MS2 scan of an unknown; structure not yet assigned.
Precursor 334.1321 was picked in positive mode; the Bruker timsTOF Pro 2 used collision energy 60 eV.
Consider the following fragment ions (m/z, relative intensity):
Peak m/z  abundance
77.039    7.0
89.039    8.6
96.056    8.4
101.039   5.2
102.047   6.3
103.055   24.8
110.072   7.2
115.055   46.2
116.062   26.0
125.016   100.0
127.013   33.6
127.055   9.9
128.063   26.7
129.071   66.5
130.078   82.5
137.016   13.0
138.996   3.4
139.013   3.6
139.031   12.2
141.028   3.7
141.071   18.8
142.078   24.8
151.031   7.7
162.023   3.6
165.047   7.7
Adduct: [M+H]+
Precursor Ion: C17H21ClN3O2+
Fragments: 130.078 C10H10+; 129.071 C10H9+; 125.016 C7H6Cl+
Diagnostic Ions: 125.016 = chlorobenzyl
Formula: C17H20ClN3O2
Rdbe: 9
Smiles: CCn1cc(NC(=O)C2(c3ccccc3Cl)CCOCC2)cn1
